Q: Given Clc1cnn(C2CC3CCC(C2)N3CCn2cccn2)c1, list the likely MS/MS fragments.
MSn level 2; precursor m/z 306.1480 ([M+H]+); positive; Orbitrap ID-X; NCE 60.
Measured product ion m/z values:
56.0491,5
67.0538,30 C5H7+
91.0538,23 C7H7+
93.0695,33 C7H9+
94.0647,10 C6H8N+
108.0804,5 C7H10N+
136.1117,100 C9H14N+
238.1107,12 C12H17ClN3+
